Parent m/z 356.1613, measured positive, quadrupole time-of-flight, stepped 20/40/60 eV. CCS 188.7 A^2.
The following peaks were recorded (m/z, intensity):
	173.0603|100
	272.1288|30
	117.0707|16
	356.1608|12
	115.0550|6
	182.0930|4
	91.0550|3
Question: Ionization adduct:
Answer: [M+H]+
Question: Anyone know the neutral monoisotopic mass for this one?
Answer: 355.1532
Question: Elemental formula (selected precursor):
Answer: C19H22N3O4+
Question: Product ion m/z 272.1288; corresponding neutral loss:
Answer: C3H4N2O
Question: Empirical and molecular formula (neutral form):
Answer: C19H21N3O4
Question: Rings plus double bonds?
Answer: 11
Question: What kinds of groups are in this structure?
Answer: amide; methoxy; benzene ring; pyrrolidine; furan
Question: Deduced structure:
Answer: c1c(C(=O)N2CC(OC)CC2c2nnc(C)o2)oc2cc(C)c(C)cc12
